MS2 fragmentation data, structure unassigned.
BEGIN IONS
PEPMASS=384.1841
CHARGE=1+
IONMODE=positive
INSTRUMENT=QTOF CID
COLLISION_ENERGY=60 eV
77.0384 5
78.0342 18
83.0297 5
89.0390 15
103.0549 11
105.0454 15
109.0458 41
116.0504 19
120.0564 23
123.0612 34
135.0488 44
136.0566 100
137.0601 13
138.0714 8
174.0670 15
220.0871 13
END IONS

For [M+H]+ the neutral molecule weighs 384.1841 - 1.0073 = 383.1768.
64 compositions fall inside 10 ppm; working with C20H22FN5O2 (+2.8 ppm; RDBE 12).
Explained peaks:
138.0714 C8H9FN+, loss of C12H14N4O2
136.0566 C8H7FN+, loss of C12H16N4O2
135.0488 C8H6FN+, loss of C12H17N4O2
123.0612 C8H8F+, loss of C12H15N5O2
109.0458 C7H6F+, loss of C13H17N5O2; fluorobenzyl
89.0390 C7H5+, loss of C13H18FN5O2
78.0342 C5H4N+, loss of C15H19FN4O2
77.0384 C6H5+, loss of C14H18FN5O2; phenyl
Q: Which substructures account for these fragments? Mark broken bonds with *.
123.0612 *Cc1ccc(F)c(C*)c1
78.0342 *c1ccccn1
The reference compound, CN(C)Cc1cc(CNC(=O)CCc2nc(-c3ccccn3)no2)ccc1F, has the formula C20H22FN5O2.
